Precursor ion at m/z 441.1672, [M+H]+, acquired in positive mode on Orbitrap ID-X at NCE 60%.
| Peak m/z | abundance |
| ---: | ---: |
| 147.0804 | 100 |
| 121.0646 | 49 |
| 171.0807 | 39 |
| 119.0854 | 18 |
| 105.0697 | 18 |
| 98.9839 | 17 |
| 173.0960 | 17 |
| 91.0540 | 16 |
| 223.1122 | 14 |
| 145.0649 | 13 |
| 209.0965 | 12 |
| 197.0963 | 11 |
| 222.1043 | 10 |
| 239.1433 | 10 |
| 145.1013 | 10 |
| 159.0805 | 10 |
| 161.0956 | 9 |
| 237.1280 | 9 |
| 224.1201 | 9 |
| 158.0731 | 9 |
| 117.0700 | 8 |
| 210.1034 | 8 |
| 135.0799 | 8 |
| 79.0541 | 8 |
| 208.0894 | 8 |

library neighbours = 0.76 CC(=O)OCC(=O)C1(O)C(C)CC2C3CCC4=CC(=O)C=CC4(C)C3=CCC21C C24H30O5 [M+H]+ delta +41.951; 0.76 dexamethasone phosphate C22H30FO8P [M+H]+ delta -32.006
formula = C21H29O8P
fragments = 171.0807 C12H11O+, 147.0804 C10H11O+, 121.0646 C8H9O+, 119.0854 C9H11+, 105.0697 C8H9+
smiles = CC12C=CC(=O)C=C1CCC1C2C(O)CC2(C)C1CCC2(O)C(=O)COP(=O)(O)O
name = Prednisolone phosphate
